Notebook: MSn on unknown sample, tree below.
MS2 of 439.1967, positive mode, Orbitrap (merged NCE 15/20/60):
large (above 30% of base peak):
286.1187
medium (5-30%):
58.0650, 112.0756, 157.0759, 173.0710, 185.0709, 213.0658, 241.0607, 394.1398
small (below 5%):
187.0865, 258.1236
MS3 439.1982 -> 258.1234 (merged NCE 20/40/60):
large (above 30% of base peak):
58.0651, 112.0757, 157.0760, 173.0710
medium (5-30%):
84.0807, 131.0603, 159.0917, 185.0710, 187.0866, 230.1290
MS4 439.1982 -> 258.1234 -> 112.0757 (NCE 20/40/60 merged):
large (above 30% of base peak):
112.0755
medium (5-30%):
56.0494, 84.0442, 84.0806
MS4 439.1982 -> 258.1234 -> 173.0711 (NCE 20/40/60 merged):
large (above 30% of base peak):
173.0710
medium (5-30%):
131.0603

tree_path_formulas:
C23H27N4O5+ -(C9H11NO3)-> C14H16N3O2+ -(C8H6N2O)-> C6H10NO+
C23H27N4O5+ -(C9H11NO3)-> C14H16N3O2+ -(C4H7NO)-> C10H9N2O+
adduct: [M+H]+
formula: C23H26N4O5
smiles: CCNC(=O)CCc1nc2ccccc2n(CC(=O)Nc2cc(OC)cc(OC)c2)c1=O
name: 3-(4-{[(3,5-DIMETHOXYPHENYL)CARBAMOYL]METHYL}-3-OXO-3,4-DIHYDROQUINOXALIN-2-YL)-N-ETHYLPROPANAMIDE
